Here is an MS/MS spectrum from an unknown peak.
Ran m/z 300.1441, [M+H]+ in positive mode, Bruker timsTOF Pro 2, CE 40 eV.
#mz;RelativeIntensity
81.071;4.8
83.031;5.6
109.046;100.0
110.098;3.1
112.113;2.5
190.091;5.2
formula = C15H22FNO2S
groups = tertiary amine, benzene ring, aryl fluoride
smiles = CN(Cc1cccc(F)c1)C1CCCCC1S(C)(=O)=O
name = N-[(3-fluorophenyl)methyl]-2-methanesulfonyl-N-methylcyclohexan-1-amine
